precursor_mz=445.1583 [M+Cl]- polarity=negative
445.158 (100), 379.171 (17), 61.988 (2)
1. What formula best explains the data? C22H28F2O5
2. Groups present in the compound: ketone; alcohol; steroid-type tetracycle
3. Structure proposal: OC1(C(=O)CO)C(C)CC2C3CC(F)C4=CC(=O)C=CC4(C)C3(F)C(O)CC21C
4. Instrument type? Orbitrap ID-X
5. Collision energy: NCE 20
